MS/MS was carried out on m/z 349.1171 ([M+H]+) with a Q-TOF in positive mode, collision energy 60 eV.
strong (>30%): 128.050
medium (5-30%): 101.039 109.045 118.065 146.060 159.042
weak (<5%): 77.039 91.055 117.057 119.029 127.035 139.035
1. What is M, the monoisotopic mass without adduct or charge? 348.1086
2. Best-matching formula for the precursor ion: C18H16F3N2O2+
3. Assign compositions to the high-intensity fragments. 159.042 C8H6F3+, 146.060 C9H8NO+, 128.050 C9H6N+
4. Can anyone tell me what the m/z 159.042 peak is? C8H6F3+
5. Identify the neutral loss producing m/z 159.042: C10H10N2O2
6. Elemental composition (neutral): C18H15F3N2O2
7. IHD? 11
8. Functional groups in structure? amide, lactam, benzene ring, trifluoromethyl
9. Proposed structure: O=C1CC(C(=O)NCc2ccc(C(F)(F)F)cc2)c2ccccc2N1
